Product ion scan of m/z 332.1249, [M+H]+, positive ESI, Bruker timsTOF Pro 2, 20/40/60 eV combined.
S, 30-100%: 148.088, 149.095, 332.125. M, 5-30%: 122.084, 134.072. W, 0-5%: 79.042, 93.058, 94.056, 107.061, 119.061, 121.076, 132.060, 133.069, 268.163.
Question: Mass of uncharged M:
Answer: 331.1166
Question: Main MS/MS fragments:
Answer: 134.072 C7H8N3+; 122.084 C7H10N2+; 107.061 C6H7N2+
Question: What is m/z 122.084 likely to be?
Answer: C7H10N2+
Question: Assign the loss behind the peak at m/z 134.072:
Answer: C7H12F2O2S
Question: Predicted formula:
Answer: C14H19F2N3O2S
Question: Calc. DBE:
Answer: 6
Question: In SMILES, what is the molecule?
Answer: CN1CCN(S(=O)(=O)CC2CCCC2(F)F)c2cnccc21
Question: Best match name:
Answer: 4-[(2,2-difluorocyclopentyl)methanesulfonyl]-1-methyl-1H,2H,3H,4H-pyrido[3,4-b]pyrazine
